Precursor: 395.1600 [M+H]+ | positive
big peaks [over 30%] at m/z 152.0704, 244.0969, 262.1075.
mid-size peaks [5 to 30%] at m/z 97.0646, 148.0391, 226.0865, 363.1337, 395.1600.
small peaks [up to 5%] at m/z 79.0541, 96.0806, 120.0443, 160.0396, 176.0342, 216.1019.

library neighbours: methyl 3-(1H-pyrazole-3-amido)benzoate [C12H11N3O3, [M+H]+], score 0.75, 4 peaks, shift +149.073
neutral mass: 394.1529
formula: C22H22N2O5
neutral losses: CH4O (methanol) to 363.1337
smiles: COC(=O)c1ccc(NC(=O)CCCCCN2C(=O)c3ccccc3C2=O)cc1
instrument: Orbitrap ID-X
collision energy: NCE 15%
